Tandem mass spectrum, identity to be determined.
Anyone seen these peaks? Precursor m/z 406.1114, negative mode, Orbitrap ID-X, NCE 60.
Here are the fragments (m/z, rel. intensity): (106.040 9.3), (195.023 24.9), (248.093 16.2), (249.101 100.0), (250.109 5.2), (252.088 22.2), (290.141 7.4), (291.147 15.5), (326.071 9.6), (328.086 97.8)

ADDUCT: [M+Cl]-
PRECURSOR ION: C18H21ClN5O2S-
FRAGMENTS: 290.141 C17H16N5-; 250.109 C14H12N5-
FORMULA: C18H21N5O2S
RDBE: 11
SMILES: Cc1ncc(-c2ccnc(Nc3ccc(S(C)(=O)=O)cc3)n2)n1C(C)C
